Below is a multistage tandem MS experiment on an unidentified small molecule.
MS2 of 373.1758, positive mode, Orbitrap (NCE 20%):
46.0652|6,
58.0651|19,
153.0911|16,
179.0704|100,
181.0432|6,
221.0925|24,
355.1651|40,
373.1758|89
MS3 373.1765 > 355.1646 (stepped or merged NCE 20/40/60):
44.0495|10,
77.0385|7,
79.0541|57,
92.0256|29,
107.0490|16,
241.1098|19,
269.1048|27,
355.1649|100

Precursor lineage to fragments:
C20H25N2O5+ -(H2O)-> C20H23N2O4+
Ionization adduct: [M+H]+. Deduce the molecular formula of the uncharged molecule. C20H24N2O5. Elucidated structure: COc1cc(C(=O)Nc2cccc(OCC(=O)N(C)C)c2)cc(OC)c1C.
